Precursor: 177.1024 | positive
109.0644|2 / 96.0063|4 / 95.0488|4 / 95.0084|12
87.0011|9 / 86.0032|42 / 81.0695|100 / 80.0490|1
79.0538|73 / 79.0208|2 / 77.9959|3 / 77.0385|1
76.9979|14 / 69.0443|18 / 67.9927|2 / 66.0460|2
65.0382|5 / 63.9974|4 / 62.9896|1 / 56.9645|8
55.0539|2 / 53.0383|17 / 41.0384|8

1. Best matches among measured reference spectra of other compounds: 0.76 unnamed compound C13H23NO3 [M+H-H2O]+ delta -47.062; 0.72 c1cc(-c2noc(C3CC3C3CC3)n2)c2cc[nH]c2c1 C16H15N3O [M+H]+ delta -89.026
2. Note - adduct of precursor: [M+H-H2O]+
3. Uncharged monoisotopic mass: 194.1055
4. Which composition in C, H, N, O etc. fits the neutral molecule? C10H14N2O2
5. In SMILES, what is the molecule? O=C(O)C1CCCCC1n1cccn1
6. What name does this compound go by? 2-(1H-pyrazol-1-yl)cyclohexane-1-carboxylic acid
7. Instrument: Orbitrap ID-X
8. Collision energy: 60% (normalized)
